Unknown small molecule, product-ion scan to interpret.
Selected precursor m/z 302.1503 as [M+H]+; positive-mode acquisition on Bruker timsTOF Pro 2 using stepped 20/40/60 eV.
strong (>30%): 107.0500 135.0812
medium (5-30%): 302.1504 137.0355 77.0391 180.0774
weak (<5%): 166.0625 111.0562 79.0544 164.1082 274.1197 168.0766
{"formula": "C16H19N3O3", "smiles": "CCOc1ccc(CN(C)C(=O)c2ccc(=O)n(C)n2)cc1"}
